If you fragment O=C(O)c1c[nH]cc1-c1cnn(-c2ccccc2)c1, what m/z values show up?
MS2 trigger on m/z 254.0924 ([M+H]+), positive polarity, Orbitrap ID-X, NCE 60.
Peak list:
133.0395	999
105.0445	475
181.0762	414
106.0285	337
154.0651	239
78.0336	229	C5H4N+
95.0489	174
207.0793	125	C13H9N3+
